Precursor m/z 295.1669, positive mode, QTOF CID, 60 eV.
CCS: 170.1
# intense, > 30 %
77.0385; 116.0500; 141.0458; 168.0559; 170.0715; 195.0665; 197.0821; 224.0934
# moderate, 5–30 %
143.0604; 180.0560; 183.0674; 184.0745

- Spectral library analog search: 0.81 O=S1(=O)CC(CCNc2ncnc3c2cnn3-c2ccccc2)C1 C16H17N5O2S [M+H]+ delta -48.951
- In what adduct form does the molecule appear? [M+H]+
- Which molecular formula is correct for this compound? C16H18N6
- MS2 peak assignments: 224.0934 C12H10N5+, 197.0821 C11H9N4+, 195.0665 C11H7N4+
- Which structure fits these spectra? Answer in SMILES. c1ccc(-n2ncc3c(N4CCCNCC4)ncnc32)cc1
